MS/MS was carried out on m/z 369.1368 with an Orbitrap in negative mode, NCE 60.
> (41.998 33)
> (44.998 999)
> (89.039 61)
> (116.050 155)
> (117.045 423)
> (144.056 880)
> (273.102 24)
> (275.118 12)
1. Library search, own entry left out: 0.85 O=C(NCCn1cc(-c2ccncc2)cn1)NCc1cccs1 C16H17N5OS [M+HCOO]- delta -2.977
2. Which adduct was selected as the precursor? [M+HCOO]-
3. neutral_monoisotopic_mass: 324.1386
4. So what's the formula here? C18H17FN4O
5. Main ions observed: 41.998 CNO-
6. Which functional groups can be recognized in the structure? amide; benzene ring; aryl fluoride
7. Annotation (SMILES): Cc1cccc(C(=O)NCCn2cc(-c3ccccc3)nn2)c1F
